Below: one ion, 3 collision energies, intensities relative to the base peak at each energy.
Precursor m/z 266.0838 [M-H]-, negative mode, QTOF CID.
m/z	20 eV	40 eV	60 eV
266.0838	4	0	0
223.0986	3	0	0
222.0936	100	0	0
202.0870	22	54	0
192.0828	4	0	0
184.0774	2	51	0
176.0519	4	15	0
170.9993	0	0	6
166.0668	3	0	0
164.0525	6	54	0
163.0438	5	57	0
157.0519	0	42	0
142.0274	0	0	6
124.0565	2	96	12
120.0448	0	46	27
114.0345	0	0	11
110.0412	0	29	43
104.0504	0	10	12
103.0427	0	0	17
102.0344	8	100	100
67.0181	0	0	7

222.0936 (C12H13FNO2-) is most intense at low collision energy but is overtaken by 102.0344 (C7H4N-) at high collision energy.
Exercise: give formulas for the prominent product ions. 222.0936 C12H13FNO2-, 202.0870 C12H12NO2-, 184.0774 C9H11FNO2-, 176.0519 C10H7FNO-, 164.0525 C9H7FNO-, 163.0438 C9H6FNO-, 124.0565 C7H7FN-, 120.0448 C7H6NO-. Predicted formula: C13H14FNO4. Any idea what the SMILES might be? O=C(O)Cc1ccc(NC(=O)C2CCCO2)cc1F.
